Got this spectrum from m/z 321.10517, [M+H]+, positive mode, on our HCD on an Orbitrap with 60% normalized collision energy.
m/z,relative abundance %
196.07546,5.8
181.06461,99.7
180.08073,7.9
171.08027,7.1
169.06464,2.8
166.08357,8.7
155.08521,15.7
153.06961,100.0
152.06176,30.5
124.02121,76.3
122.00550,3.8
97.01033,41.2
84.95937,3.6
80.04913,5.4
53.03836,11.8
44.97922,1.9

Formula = C19H16N2OS
Fragments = 196.07546 C13H10NO+, 181.06461 C13H9O+, 180.08073 C13H10N+, 155.08521 C12H11+, 153.06961 C12H9+, 152.06176 C12H8+, 124.02121 C6H6NS+, 97.01033 C5H5S+
Smiles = Cc1ccc(C=NNC(=O)c2ccc(-c3ccccc3)cc2)s1
